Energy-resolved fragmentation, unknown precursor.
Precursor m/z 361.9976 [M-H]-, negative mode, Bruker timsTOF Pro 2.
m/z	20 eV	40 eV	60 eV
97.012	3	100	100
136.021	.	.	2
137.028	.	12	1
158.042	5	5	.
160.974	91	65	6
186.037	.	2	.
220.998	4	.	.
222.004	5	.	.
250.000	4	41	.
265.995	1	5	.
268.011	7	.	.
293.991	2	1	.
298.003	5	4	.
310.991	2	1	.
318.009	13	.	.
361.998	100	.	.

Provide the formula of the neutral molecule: C13H11F2NO5S2. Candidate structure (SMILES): Cc1ccc(S(=O)(=O)Nc2ccc(OC(F)F)c(C(=O)O)c2)s1.
